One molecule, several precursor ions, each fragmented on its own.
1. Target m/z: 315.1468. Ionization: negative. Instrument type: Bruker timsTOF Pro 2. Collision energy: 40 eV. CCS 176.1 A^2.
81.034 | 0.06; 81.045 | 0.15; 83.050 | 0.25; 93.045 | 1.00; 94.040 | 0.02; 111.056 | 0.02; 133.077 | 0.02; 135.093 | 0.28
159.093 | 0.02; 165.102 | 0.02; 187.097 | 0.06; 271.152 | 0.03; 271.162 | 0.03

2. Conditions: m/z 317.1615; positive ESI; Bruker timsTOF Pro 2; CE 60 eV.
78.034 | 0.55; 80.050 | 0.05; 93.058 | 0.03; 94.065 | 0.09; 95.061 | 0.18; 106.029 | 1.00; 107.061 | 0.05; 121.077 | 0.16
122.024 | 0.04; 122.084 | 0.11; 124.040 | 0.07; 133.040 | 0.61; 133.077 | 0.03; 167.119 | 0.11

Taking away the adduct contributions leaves 316.1541 from 315.1468 as [M-H]-; 316.1542 from 317.1615 as [M+H]+.
Formula: C16H20N4O3
Fragments: from the [M+H]+ precursor, 133.040 C7H5N2O+, 121.077 C7H9N2+, 106.029 C6H4NO+, 95.061 C5H7N2+, 78.034 C5H4N+
Name: 2-({[(2R,3S)-2-(1-methyl-1H-pyrazol-5-yl)oxan-3-yl]methyl}amino)pyridine-3-carboxylic acid
Smiles: c1cnc(NCC2CCCOC2c2ccnn2C)c(C(=O)O)c1
